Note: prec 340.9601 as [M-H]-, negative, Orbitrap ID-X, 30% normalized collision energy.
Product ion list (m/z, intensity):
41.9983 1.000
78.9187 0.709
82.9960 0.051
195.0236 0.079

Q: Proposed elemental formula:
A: C12H11BrN2O3S
Q: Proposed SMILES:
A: O=C(NCCNC(=O)c1cccs1)c1ccc(Br)o1
